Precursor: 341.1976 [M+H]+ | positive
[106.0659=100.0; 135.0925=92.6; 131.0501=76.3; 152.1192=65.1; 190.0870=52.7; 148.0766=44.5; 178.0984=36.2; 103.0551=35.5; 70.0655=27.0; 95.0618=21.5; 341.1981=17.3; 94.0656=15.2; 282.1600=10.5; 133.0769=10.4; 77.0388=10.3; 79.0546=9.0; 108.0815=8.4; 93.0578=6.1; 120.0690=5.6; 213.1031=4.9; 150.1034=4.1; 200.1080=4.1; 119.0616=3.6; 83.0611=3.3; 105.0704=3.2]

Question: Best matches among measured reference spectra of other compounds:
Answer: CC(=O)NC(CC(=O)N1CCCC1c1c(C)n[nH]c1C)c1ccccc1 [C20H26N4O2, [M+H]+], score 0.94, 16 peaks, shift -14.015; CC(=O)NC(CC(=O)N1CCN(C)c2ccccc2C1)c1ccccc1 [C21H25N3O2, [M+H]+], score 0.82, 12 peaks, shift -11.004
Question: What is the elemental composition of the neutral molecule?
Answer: C19H24N4O2
Question: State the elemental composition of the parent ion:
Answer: C19H25N4O2+
Question: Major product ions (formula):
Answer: 190.0870 C11H12NO2+; 152.1192 C8H14N3+; 135.0925 C8H11N2+; 131.0501 C9H7O+; 106.0659 C7H8N+
Question: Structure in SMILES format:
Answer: CC(=O)NC(CC(=O)N1CCCC1c1cnn(C)c1)c1ccccc1
Question: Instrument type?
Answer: Bruker timsTOF Pro 2
Question: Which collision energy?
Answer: stepped 20/40/60 eV
Question: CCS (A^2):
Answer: 176.8
